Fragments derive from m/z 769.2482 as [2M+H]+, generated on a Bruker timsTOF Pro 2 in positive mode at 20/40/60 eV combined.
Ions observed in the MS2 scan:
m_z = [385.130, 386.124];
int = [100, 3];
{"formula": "C22H16N4O3", "precursor_ion": "C44H33N8O6+", "fragments": "385.130 C22H17N4O3+"}
